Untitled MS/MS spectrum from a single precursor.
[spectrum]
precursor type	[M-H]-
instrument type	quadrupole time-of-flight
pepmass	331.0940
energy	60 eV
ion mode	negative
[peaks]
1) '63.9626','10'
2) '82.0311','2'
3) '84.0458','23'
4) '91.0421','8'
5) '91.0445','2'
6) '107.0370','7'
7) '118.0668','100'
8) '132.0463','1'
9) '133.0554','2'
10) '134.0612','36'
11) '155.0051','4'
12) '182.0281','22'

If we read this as [M-H]-, the neutral should be 331.0940 + 1.0073 = 332.1013 Da.
Of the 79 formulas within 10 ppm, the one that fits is C14H18F2N2O3S (+2.0 ppm, RDBE 6).
Taking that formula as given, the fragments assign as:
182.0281 C8H8NO2S-, loss of C6H9F2NO
118.0668 C8H8N-, loss of C6H9F2NO3S
107.0370 C6H5NO-, loss of C8H12F2NO2S
84.0458 C4H6NO-, loss of C10H11F2NO2S
63.9626 O2S-, loss of C14H17F2N2O
The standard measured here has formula C14H18F2N2O3S and structure CC(CN1CCCC1=O)Nc1ccc(S(=O)(=O)C(F)F)cc1.
